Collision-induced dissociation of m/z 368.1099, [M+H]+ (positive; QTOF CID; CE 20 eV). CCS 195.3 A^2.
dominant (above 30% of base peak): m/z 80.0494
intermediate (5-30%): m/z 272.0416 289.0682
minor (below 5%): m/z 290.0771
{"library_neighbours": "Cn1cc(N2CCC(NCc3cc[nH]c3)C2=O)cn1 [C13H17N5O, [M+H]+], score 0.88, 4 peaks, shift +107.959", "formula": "C16H21N3O3S2", "fragments": "289.0682 C11H17N2O3S2+; 272.0416 C11H14NO3S2+; 80.0494 C5H6N+", "groups": "amide; sulfonamide; piperidine; thiophene", "smiles": "CC1CCN(S(=O)(=O)c2ccc(C(=O)NCc3ccc[nH]3)s2)CC1", "name": "5-[(4-methylpiperidin-1-yl)sulfonyl]-N-[(1H-pyrrol-2-yl)methyl]thiophene-2-carboxamide"}
